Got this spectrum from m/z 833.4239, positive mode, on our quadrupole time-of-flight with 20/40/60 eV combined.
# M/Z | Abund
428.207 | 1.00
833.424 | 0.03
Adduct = [2M+Na]+
Formula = C23H27N5O2
Fragments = 428.207 C23H27N5NaO2+
